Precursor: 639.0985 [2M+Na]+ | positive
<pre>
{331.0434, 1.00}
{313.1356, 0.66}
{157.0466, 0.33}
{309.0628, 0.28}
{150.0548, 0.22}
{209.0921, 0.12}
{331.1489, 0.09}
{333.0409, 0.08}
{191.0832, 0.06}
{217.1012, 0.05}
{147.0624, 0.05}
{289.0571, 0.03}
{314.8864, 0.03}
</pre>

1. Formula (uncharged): C13H10F2N4OS
2. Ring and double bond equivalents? 10
3. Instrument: Bruker timsTOF Pro 2
4. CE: 40 eV
5. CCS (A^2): 240.4
